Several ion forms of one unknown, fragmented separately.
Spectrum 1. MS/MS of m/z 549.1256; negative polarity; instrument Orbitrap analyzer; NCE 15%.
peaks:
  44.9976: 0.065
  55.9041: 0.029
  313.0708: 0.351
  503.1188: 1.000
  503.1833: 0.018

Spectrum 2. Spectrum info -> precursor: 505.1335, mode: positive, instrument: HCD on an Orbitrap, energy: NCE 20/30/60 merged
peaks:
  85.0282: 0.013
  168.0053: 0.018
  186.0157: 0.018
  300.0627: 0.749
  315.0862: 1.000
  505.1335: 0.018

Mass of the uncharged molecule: 504.1274 from 549.1256 as [M+HCOO]-; 504.1262 from 505.1335 as [M+H]+.
Formula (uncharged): C24H24O12
Fragmentation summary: from the [M+H]+ precursor, 315.0862 C17H15O6+; 300.0627 C16H12O6+
npclassifier: Shikimates and Phenylpropanoids; Flavonoids; Flavones
Structure, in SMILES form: C1(O)C(Oc2cc3oc(-c4ccc(OC)cc4)cc(=O)c3c(O)c2OC)OC(C(=O)OC)C(O)C1O
Compound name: Comanthosid A
Which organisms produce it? Comanthosphace japonica
